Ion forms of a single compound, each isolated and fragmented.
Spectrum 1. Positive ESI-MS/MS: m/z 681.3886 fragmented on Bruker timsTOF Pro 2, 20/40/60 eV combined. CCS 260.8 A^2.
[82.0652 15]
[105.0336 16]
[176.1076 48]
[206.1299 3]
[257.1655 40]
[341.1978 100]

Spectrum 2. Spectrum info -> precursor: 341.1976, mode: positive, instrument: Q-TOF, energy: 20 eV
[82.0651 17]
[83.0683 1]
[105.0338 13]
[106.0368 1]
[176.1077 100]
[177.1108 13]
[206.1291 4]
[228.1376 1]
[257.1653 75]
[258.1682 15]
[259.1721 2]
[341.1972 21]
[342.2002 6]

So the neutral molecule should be 340.1907 from 681.3886 as [2M+H]+, 340.1903 from 341.1976 as [M+H]+.
Formula: C19H24N4O2
Fragments: from the [2M+H]+ precursor, 341.1978 C19H25N4O2+, 257.1655 C16H21N2O+, 176.1076 C11H14NO+, 105.0336 C7H5O+, 82.0652 C5H8N+
Smiles: Cc1nnc(CN2C3CCC2CC(N(C)C(=O)c2ccccc2)C3)o1
